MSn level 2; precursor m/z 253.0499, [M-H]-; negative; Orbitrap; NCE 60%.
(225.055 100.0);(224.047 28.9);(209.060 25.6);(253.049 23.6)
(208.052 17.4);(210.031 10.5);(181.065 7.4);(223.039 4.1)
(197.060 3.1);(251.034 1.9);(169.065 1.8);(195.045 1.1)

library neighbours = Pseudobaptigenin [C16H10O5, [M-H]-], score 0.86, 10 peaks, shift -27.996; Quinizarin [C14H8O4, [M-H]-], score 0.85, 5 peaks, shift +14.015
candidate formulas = C15H10O4 (-2.9 ppm), C5H12Cl2N8 (+3.9 ppm), C7H12ClFN4O3 (-4.0 ppm); 15 CHNOPSFCl formulas within 5 ppm
formula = C15H10O4
rdbe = 11
smiles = Cc1c(O)cc2c(c1O)C(=O)c1ccccc1C2=O
name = Rubiadin
reported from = Morinda citrifolia, Rubia tinctorum, among others
